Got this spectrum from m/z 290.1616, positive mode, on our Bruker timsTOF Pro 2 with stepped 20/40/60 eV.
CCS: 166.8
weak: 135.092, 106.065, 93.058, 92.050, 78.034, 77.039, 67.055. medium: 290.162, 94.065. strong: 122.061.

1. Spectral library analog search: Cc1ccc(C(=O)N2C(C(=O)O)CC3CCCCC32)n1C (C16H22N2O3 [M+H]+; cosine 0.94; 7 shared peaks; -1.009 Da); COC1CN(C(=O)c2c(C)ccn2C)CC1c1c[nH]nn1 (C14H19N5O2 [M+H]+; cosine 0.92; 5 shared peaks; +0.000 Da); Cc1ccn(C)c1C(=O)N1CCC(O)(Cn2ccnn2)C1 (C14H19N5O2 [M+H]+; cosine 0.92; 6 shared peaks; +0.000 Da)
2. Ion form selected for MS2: [M+H]+
3. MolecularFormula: C14H19N5O2
4. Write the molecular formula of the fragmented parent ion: C14H20N5O2+
5. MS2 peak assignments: 135.092 C8H11N2+, 122.061 C7H8NO+, 94.065 C6H8N+
6. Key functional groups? methoxy; tertiary amine; pyridine; morpholine
7. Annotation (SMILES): COc1ccc(CN2CCOC(c3nncn3C)C2)cn1
8. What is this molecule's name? 4-[(6-methoxypyridin-3-yl)methyl]-2-(4-methyl-4H-1,2,4-triazol-3-yl)morpholine
